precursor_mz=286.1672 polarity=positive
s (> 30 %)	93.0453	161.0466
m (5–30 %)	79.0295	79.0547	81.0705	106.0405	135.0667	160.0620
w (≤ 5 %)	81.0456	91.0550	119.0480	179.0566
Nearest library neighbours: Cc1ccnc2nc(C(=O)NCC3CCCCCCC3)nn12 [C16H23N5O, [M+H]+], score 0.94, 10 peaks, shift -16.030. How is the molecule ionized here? [M+H]+. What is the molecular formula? C15H19N5O. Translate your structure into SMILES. Cc1ccnc2nc(C(=O)NCC3CC4CCC3C4)nn12. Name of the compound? N-({bicyclo[2.2.1]heptan-2-yl}methyl)-7-methyl-[1,2,4]triazolo[1,5-a]pyrimidine-2-carboxamide. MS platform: Bruker timsTOF Pro 2. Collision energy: 60 eV. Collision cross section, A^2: 173.9.
